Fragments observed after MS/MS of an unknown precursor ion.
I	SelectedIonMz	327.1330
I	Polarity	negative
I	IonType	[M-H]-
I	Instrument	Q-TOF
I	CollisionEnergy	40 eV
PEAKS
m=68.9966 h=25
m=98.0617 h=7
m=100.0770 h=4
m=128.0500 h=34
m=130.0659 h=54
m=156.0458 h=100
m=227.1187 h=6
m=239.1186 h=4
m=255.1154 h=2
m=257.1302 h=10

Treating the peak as [M-H]- leaves a neutral of 327.1330 + 1.0073 = 328.1403 Da.
A 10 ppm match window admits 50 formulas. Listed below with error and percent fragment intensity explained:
C16H19F3N2O2 +1.3 ppm, 98%
C11H17FN8O3 -1.5 ppm, 100%
C14H16N8O2 +2.0 ppm, 100%
C18H20N2O4 -6.2 ppm, 100%
No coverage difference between C16H19F3N2O2 and C14H16N8O2 was observed; formula = C16H19F3N2O2 (+1.3 ppm, RDBE 7).
Fragments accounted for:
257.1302 C15H17N2O2-, loss of CHF3
239.1186 C15H15N2O-, loss of CH3F3O
227.1187 C14H15N2O-, loss of C2H3F3O
156.0458 C10H6NO-, loss of C6H12F3NO
130.0659 C9H8N-, loss of C7H10F3NO2
128.0500 C9H6N-, loss of C7H12F3NO2
100.0770 C5H10NO-, loss of C11H8F3NO
98.0617 C5H8NO-, loss of C11H10F3NO
68.9966 CF3-, loss of C15H18N2O2
This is 2-(hydroxymethyl)-N-[1-(trifluoromethyl)-2,3-dihydro-1H-inden-1-yl]pyrrolidine-1-carboxamide (C16H19F3N2O2): O=C(NC1(C(F)(F)F)CCc2ccccc21)N1CCCC1CO
